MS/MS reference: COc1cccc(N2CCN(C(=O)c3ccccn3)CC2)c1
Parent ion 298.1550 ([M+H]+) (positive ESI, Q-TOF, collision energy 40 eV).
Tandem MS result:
280.144:6[C17H18N3O+] 255.113:14[C15H15N2O2+] 190.110:3[C11H14N2O+] 175.087:24[C10H11N2O+] 150.092:18[C9H12NO+] 149.072:49[C8H9N2O+] 148.076:4[C9H10NO+] 145.077:16[C9H9N2+] 135.069:10[C8H9NO+] 133.053:2[C8H7NO+] 119.073:6[C8H9N+] 118.066:5[C8H8N+] 107.074:3[C7H9N+] 106.029:39[C6H4NO+] 105.045:36[C6H5N2+] 78.034:100[C5H4N+]
